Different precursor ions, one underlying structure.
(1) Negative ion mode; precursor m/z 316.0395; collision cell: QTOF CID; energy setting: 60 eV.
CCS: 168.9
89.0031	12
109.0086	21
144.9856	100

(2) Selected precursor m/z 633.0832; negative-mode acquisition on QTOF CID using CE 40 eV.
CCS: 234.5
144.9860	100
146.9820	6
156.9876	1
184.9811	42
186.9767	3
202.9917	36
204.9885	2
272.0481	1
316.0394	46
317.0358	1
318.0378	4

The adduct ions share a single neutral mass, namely 317.0468 from 316.0395 as [M-H]-; 317.0452 from 633.0832 as [2M-H]-.
Proposed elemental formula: C13H13ClFNO5. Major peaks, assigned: from the [2M-H]- precursor, 316.0394 C13H12ClFNO5-; 184.9811 C8H3ClFO2-; 144.9860 C6H3ClFO-. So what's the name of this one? 4-[2-(3-chloro-4-fluorophenoxy)acetyl]morpholine-3-carboxylic acid. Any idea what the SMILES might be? O=C(O)C1COCCN1C(=O)COc1ccc(F)c(Cl)c1.
